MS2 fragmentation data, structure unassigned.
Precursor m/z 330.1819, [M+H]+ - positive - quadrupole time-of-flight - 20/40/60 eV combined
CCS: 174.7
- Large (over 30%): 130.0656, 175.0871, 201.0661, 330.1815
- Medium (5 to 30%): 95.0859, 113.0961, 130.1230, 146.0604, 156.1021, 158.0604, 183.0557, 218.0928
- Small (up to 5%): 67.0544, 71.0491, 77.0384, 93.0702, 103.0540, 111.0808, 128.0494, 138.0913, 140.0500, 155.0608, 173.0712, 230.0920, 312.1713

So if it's [M+H]+, the molecule itself is 330.1819 - 1.0073 = 329.1746 Da.
For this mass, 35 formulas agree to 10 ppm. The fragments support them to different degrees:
C11H23N9OS 0.0 ppm, 74%
C9H25FN7O3P +1.7 ppm, 93%
C18H23N3O3 +2.1 ppm, 99%
C12H24N7O2P +5.2 ppm, 75%
C11H20FN9O2 +6.8 ppm, 74%
C18H23N3O3 is favoured by the fragmentation data (+2.1 ppm; RDBE 9).
Proposed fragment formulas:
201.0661 C11H9N2O2+, loss of C7H15NO
175.0871 C10H11N2O+, loss of C8H13NO2
158.0604 C10H8NO+, loss of C8H16N2O2
130.1230 C7H16NO+, loss of C11H8N2O2
130.0656 C9H8N+, loss of C9H16N2O3
Substructure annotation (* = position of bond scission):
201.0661 *C(=O)NCc1cc(=O)[nH]c2ccccc12
175.0871 *NCc1cc(=O)[nH]c2ccccc12
158.0604 *Cc1cc(=O)[nH]c2ccccc12
130.1230 *NCCC1CCCCO1
Structure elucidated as O=C(NCCC1CCCCO1)NCc1cc(=O)[nH]c2ccccc12; its formula is C18H23N3O3.
